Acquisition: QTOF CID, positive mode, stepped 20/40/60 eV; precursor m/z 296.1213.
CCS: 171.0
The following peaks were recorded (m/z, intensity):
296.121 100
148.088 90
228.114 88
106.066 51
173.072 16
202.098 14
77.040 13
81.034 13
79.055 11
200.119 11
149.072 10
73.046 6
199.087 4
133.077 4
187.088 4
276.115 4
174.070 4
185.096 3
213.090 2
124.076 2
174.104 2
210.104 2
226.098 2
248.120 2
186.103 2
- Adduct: [M+H]+
- Neutral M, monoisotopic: 295.1132
- What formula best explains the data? C14H15F2N3O2
- Hydrogen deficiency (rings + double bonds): 8
- Which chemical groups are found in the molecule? pyridine
- Top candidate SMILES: CCc1ccnc(-c2noc(C3CC(OC(F)F)C3)n2)c1
- What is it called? 4-ethyl-2-{5-[(1s,3s)-3-(difluoromethoxy)cyclobutyl]-1,2,4-oxadiazol-3-yl}pyridine
